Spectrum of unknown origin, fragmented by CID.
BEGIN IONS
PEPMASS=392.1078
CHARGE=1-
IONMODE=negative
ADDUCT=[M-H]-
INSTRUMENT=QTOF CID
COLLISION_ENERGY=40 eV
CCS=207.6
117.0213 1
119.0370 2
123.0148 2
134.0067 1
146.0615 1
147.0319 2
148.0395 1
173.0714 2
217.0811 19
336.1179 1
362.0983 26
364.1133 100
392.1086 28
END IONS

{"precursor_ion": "C21H18N3O3S-", "fragments": "364.1133 C20H18N3O2S-, 362.0983 C20H16N3O2S-, 217.0811 C12H13N2S-", "formula": "C21H19N3O3S", "groups": "amide; lactam; benzene ring; piperidine; thiazole", "smiles": "O=C1COc2ccc(C(=O)N3CCC(c4nc5ccccc5s4)CC3)cc2N1"}
